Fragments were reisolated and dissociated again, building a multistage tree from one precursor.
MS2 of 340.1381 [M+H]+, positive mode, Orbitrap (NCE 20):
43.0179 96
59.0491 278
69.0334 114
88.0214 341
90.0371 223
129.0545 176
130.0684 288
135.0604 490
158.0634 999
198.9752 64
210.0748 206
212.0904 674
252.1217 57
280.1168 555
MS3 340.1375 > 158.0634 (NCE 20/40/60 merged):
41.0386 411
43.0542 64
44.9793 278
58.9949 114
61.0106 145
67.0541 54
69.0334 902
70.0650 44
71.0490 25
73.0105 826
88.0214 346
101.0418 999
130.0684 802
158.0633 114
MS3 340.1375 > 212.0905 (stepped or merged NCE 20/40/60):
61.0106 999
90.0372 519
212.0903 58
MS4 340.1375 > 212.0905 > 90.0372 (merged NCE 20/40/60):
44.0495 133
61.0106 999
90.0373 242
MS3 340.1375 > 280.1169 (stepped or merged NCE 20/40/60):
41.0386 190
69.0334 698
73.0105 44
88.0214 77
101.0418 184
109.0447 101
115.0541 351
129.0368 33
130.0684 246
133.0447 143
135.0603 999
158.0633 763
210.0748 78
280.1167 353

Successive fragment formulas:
C17H23FNO3S+ -(C10H11FO2)-> C7H12NOS+
C17H23FNO3S+ -(C6H8O3)-> C11H15FNS+ -(C8H7F)-> C3H8NS+
C17H23FNO3S+ -(C2H4O2)-> C15H19FNOS+
Q: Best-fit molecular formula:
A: C17H22FNO3S
Q: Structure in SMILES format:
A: CC(=O)OC(C)(C)C(=O)N1CCSC(c2ccccc2F)CC1
